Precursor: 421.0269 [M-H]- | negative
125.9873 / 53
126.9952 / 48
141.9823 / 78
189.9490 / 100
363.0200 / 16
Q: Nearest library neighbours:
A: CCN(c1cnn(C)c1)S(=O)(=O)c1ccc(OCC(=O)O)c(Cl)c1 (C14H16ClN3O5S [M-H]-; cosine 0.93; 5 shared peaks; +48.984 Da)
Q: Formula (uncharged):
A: C18H15ClN2O6S
Q: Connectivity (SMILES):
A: COc1ccc(NS(=O)(=O)c2ccc(OCC(=O)O)c(Cl)c2)c2ncccc12
Q: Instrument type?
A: Bruker timsTOF Pro 2
Q: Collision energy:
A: 40 eV
Q: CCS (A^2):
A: 189.9
